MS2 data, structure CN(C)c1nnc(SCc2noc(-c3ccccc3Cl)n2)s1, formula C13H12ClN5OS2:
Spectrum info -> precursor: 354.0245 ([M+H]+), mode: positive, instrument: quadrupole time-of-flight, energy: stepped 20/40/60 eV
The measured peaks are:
mz,intensity
72.9982,7
88.0217,100
111.0001,16
130.0436,7
138.0111,14
138.9951,41
140.0044,9
160.0003,6
161.0079,8
162.0154,20
354.0247,50
